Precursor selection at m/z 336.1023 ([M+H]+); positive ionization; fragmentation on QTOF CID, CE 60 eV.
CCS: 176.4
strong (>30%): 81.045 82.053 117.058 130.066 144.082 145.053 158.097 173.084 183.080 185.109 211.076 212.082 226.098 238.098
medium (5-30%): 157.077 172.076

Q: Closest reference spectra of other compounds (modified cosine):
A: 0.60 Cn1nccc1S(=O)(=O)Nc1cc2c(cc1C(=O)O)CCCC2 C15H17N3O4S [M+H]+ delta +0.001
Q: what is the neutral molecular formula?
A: C15H17N3O4S
Q: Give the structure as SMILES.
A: Cn1cnc(S(=O)(=O)Nc2cc3c(cc2C(=O)O)CCCC3)c1
